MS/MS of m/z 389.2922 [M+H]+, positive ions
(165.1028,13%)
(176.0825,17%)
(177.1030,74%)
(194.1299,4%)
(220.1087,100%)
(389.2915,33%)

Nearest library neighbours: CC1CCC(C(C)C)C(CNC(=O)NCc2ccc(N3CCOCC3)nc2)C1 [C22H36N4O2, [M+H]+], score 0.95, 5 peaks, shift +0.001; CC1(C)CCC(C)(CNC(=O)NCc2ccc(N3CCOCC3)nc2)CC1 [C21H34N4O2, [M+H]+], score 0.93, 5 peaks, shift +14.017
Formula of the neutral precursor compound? C22H36N4O2
Which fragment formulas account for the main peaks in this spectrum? 220.1087 C11H14N3O2+; 194.1299 C10H16N3O+; 177.1030 C10H13N2O+; 176.0825 C9H10N3O+; 165.1028 C9H13N2O+
Which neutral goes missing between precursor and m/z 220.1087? C11H23N
Total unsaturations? 7
Putative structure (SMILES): CC1CC(CCNC(=O)NCc2ccc(N3CCOCC3)nc2)CC(C)(C)C1
Which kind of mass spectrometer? Bruker timsTOF Pro 2
Collision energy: 40 eV
Collision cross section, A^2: 201.4
